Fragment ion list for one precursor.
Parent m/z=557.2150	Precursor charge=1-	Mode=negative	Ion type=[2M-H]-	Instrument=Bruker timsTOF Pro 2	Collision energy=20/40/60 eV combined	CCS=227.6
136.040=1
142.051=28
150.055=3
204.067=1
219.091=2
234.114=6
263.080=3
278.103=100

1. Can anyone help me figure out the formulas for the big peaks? 278.103 C14H16NO5-, 234.114 C13H16NO3-, 150.055 C8H8NO2-, 142.051 C6H8NO3-
2. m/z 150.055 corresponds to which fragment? C8H8NO2-
3. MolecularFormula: C14H17NO5
4. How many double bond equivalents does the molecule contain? 7
5. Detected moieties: carboxylic acid, amide, methoxy, benzene ring
6. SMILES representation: C1(C(=O)O)CC1C(=O)NCc1cccc(OC)c1OC
